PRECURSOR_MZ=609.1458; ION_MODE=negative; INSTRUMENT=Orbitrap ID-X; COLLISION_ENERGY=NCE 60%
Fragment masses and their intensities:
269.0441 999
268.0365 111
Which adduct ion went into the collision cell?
[M+HCOO]-
Which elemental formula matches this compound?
C26H28O14
Ring/double-bond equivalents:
13
Class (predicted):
Flavonoid glycosides
Structure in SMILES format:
O=c1cc(-c2ccc(O)cc2)oc2cc(OC3OC(CO)C(O)C(O)C3OC3OCC(O)(CO)C3O)cc(O)c12
Exam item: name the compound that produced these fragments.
apiin
